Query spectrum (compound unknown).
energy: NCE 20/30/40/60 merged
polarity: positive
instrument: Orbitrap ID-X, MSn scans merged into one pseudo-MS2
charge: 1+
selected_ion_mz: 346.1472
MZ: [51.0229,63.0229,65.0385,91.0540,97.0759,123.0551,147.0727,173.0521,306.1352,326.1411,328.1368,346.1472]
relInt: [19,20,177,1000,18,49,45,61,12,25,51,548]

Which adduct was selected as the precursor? [M+H]+
MONOISOTOPIC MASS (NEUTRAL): 345.1401
What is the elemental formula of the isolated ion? C17H18F2N5O+
Which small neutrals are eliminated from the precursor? H2O (water) to 328.1368
From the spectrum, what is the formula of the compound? C17H17F2N5O
Count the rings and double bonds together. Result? 11
Canonical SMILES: Cc1nn(C(F)F)c(C)c1C(=O)Nc1ccn(Cc2ccccc2)n1
